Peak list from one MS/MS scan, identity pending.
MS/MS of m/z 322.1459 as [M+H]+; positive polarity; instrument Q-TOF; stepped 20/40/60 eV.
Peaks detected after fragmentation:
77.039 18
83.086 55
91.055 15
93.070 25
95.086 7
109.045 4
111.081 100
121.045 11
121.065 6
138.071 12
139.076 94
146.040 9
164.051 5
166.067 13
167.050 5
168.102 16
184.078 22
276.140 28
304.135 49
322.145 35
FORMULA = C17H20FNO4
NAME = rac-3-{[(3aR,6aS)-hexahydro-2H-cyclopenta[b]furan-3a-yl]formamido}-2-(4-fluorophenyl)propanoic acid
SMILES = O=C(O)C(CNC(=O)C12CCCC1OCC2)c1ccc(F)cc1
